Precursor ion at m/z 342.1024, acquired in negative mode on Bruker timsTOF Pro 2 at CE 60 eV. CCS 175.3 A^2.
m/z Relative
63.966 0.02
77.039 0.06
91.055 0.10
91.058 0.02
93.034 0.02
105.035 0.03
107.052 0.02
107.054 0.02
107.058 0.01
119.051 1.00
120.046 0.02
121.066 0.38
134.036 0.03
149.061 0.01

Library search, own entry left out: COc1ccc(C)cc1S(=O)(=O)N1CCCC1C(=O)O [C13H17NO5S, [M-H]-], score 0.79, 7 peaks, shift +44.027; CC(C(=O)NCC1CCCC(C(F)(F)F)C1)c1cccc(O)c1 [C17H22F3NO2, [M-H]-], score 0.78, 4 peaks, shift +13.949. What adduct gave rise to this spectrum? [M-H]-. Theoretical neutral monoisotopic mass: 343.1090. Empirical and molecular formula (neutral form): C15H21NO6S. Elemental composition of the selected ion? C15H20NO6S-. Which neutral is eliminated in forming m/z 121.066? C7H11NO5S. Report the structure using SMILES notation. COCc1ccc(OC)c(S(=O)(=O)N2CCCCC2C(=O)O)c1.
